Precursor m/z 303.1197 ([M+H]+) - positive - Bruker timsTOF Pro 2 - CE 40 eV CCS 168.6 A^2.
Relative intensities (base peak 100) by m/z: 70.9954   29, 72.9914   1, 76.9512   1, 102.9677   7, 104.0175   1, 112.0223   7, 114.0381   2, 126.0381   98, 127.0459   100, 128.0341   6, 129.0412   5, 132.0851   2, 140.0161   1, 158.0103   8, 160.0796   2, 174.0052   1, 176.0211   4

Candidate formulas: C13H22N2O2S2 (+0.5 ppm), C18H16F2O2 (+1.9 ppm), C12H18F4O4 (-5.6 ppm), C13H19FN2O3S (+7.9 ppm); 46 CHNOPSFCl formulas within 10 ppm. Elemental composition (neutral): C13H22N2O2S2. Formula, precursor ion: C13H23N2O2S2+. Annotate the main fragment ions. 176.0211 C6H10NOS2+, 158.0103 C6H8NS2+, 127.0459 C6H9NS+, 126.0381 C6H8NS+, 112.0223 C5H6NS+, 70.9954 C3H3S+. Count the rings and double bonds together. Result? 4. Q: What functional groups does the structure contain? amide, thiazole. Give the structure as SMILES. CCc1nc(CS(=O)C(C)C(=O)NCC(C)C)cs1.
